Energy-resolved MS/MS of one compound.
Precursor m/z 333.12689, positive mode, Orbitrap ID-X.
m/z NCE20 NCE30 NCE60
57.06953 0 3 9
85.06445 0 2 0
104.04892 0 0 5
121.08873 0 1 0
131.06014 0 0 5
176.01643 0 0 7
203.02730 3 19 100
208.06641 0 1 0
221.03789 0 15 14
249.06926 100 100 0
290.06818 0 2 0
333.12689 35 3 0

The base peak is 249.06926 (C12H13N2O2S+) when the collision energy is low and 203.02730 (C10H7N2OS+) when it is high.
- Adduct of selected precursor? [M+H]+
- Write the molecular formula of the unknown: C17H20N2O3S
- Structure, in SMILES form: CCCCC(=O)Nc1nc(-c2ccccc2)c(C(=O)OCC)s1
